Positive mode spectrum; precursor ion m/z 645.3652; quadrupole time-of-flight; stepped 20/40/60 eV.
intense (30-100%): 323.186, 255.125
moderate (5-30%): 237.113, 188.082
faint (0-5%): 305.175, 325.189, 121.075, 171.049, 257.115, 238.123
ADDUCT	[2M+H]+
NEUTRAL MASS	322.1794
FORMULA	C19H22N4O
FRAGMENTS	323.186 C19H23N4O+; 255.125 C14H15N4O+; 237.113 C14H13N4+
RDBE	11
SMILES	O=C(Nc1cccc(NC2CCCC2)c1)c1ccnc(C2CC2)n1
